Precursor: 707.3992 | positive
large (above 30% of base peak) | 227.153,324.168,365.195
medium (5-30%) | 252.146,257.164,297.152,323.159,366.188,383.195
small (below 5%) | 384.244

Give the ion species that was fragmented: [2M+Na]+. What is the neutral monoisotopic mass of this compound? 342.2056. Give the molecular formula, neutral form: C19H26N4O2. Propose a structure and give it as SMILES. Cc1noc(C)c1NC(=O)N1CCN(Cc2ccccc2)C(C)(C)C1. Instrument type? Bruker timsTOF Pro 2. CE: 40 eV. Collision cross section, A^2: 283.9.
